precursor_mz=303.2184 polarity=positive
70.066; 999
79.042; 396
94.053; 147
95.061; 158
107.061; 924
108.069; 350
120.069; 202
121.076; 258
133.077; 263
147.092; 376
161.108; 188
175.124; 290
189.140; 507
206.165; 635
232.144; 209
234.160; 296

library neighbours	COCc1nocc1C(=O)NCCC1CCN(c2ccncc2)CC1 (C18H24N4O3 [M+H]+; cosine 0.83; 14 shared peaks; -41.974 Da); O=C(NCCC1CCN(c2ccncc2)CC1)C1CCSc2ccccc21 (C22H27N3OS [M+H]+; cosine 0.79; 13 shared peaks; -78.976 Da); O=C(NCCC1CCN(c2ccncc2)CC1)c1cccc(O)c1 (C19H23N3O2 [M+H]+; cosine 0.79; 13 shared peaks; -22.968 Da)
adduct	[M+H]+
neutral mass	302.2107
candidate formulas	C17H26N4O (+1.5 ppm), C17H34S2 (+3.1 ppm), C12H26F4N4 (+5.8 ppm), C10H23FN10 (+6.6 ppm); 9 CHNOPSFCl formulas within 10 ppm
formula	C17H26N4O
smiles	O=C(NCCC1CCN(c2ccncc2)CC1)C1CCCN1
instrument	Bruker timsTOF Pro 2
collision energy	60 eV
ccs	177.8
